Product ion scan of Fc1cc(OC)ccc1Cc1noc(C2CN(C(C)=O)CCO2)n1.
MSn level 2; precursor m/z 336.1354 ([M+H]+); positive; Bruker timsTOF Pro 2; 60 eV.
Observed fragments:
strong (>30%): 139.0558 [C8H8FO+]
medium (5-30%): 166.0544 [C8H7FN2O+] 152.0515 109.0453 [C7H6F+] 96.0379 95.0298 [C6H4F+] 91.0550 86.0611 [C4H8NO+]
